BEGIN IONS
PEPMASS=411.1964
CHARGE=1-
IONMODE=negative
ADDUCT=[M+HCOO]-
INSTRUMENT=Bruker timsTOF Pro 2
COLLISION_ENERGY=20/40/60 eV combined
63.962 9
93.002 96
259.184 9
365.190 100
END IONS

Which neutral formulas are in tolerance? C19H30N2O3S (+1.3 ppm), C17H29F3N2OS (+8.0 ppm), C16H26N6O4 (-9.2 ppm); 49 CHNOPSFCl formulas within 10 ppm. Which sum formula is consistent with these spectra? C19H30N2O3S. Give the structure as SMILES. C1CCCCN1Cc1ccc(CNC(=O)C(C)S(=O)(=O)CCC)cc1. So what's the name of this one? N-({4-[(piperidin-1-yl)methyl]phenyl}methyl)-2-(propane-1-sulfonyl)propanamide.
